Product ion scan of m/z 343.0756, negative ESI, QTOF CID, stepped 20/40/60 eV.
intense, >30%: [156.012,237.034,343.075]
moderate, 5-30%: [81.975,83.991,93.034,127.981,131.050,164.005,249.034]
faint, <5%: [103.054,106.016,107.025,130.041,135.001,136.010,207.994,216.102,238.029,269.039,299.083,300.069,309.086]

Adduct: [M-H]-
Neutral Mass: 344.0831
Candidate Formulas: C16H18ClFO5 (+0.6 ppm), C17H16N2O4S (-0.6 ppm), C14H17FN2O5S (-3.9 ppm); 104 CHNOPSFCl formulas within 10 ppm
Formula: C17H16N2O4S
Groups: ester, amide, benzene ring, thiazole
Smiles: CCOC(=O)c1csc(CNC(=O)C2=Cc3ccccc3OC2)n1
Name: ethyl 2-{[(2H-chromen-3-yl)formamido]methyl}-1,3-thiazole-4-carboxylate
